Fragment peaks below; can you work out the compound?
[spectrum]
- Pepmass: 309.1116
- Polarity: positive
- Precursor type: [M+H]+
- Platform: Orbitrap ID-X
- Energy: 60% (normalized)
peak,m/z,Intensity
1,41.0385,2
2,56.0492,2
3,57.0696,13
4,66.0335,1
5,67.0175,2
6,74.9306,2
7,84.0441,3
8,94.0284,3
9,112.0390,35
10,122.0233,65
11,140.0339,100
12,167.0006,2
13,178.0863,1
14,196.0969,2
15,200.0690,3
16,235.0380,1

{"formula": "C14H17ClN4O2", "smiles": "c1(Cl)c(NC(=O)c2cccn(CC(C)C)c2=O)n[nH]c1C"}
